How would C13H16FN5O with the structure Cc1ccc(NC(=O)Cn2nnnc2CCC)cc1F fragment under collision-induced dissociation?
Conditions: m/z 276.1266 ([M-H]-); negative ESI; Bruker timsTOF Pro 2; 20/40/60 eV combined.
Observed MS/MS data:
mass/charge & Int. [%] & Annotation \\
276.127 & 100 & C13H15FN5O- \\
233.109 & 34 &  \\
179.063 & 6 &  \\
164.052 & 64 & C9H7FNO- \\
149.052 & 7 &  \\
125.084 & 15 & C5H9N4- \\
124.057 & 22 & C7H7FN- \\
111.068 & 38 & C4H7N4- \\
